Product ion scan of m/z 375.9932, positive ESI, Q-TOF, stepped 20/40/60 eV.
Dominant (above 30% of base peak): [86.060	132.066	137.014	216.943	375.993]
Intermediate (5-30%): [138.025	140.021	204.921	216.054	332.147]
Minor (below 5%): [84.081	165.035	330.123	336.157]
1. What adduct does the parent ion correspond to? [M+H]+
2. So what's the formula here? C14H15BrClNO4
3. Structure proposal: Brc1ccc(Cl)cc1CCC(=O)N1CCOC(C(=O)O)C1
